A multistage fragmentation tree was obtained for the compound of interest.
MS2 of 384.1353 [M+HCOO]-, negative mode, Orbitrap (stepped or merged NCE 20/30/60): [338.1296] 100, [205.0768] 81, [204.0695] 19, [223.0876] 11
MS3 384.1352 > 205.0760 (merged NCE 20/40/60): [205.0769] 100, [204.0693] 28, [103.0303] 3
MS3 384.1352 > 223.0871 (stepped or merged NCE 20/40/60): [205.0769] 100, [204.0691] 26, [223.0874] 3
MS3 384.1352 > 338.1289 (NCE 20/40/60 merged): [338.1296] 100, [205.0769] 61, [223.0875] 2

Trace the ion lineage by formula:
C23H18N3O3- -(C9H9NO3)-> C14H9N2-
C23H18N3O3- -(CH2O2)-> C22H16N3O-
{"formula": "C22H17N3O", "smiles": "Cc1cccc(NC(=O)c2cc(-c3ccncc3)nc3ccccc23)c1"}
